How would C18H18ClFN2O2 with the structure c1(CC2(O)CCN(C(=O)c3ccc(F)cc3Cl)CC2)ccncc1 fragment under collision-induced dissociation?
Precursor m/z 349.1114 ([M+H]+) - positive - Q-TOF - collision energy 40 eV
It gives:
- W (0-5%): 78.035 158.097 [C11H12N+]
- M (5-30%): 93.058 174.012 [C7H6ClFNO+]
- S (30-100%): 94.066 [C6H8N+] 156.985 [C7H3ClFO+]
CCS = 188.1
